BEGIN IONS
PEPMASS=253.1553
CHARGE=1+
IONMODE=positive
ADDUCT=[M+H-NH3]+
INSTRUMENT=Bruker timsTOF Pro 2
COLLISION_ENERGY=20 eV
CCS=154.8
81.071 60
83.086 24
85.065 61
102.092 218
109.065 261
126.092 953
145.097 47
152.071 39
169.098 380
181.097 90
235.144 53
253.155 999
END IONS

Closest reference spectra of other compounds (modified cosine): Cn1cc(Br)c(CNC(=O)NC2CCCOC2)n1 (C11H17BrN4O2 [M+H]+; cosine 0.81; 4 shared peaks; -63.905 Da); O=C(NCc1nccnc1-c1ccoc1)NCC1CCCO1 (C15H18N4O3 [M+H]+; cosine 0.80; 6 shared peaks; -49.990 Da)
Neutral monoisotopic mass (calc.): 269.1739
Give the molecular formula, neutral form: C13H23N3O3
In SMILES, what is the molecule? NC(=O)C1CCCCC1NC(=O)NCC1CCCO1
